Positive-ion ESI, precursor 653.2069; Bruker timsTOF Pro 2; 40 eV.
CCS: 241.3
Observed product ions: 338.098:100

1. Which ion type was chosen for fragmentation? [2M+Na]+
2. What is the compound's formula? C15H16F3NO3
